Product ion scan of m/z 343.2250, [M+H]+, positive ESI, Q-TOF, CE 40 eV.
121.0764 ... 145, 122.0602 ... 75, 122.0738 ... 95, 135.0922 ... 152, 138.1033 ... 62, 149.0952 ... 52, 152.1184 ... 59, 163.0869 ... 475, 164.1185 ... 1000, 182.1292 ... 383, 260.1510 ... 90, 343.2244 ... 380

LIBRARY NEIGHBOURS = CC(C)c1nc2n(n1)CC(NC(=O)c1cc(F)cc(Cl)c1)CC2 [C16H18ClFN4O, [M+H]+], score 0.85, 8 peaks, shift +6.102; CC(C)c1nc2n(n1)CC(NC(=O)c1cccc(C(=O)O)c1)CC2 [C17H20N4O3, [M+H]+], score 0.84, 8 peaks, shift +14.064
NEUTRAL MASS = 342.2168
CANDIDATE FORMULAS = C17H30F4O2 (-1.4 ppm), C16H31N4O2P (-2.2 ppm), C18H26N6O (+2.7 ppm), C13H32FN4O3P (-5.5 ppm), C19H31FO4 (-8.5 ppm); 25 CHNOPSFCl formulas within 10 ppm
FORMULA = C18H26N6O
FRAGMENTS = 164.1185 C9H14N3+, 163.0869 C9H11N2O+, 135.0922 C8H11N2+
GROUPS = amide; pyrimidine
SMILES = CC(C)c1nnc2n1CC(NC(=O)c1cnc(C(C)(C)C)nc1)CC2
